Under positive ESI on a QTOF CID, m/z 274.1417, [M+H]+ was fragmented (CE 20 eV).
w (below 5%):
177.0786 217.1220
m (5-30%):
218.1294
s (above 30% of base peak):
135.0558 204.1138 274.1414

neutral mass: 273.1338
formula: C12H15N7O
smiles: C(=O)(c1cc2n(n1)CCC2)N1CCCC1c1nnn[nH]1
